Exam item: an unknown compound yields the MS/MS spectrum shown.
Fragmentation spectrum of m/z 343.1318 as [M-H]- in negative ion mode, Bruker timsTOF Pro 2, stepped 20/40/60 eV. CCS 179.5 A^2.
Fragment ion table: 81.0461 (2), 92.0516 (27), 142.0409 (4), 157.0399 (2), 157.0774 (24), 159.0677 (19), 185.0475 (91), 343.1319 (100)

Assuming [M-H]-, subtracting the adduct gives 343.1318 + 1.0073 = 344.1391 Da for the neutral.
Of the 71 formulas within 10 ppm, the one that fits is C19H16N6O (+1.5 ppm, RDBE 15).
Assign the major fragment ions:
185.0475 C9H5N4O-, loss of C10H10N2
159.0677 C8H7N4-, loss of C11H8N2O
157.0774 C10H9N2-, loss of C9H6N4O
142.0409 C8H4N3-, loss of C11H11N3O
92.0516 C6H6N-, loss of C13H9N5O
What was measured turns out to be Cc1c(C(=O)Nc2cccc(-c3nnc[nH]3)c2)cnn1-c1ccccc1, i.e. C19H16N6O.
